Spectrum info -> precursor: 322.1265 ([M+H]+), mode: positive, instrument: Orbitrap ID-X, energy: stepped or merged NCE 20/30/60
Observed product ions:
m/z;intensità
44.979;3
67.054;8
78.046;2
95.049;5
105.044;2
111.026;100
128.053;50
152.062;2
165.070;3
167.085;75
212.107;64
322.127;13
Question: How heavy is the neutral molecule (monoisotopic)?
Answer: 321.1187
Question: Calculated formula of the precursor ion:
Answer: C20H20NOS+
Question: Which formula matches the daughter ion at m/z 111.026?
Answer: C6H7S+
Question: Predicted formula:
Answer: C20H19NOS
Question: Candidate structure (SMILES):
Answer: c1cc(-c2ccccc2)ccc1CC(=O)NCCc1cccs1
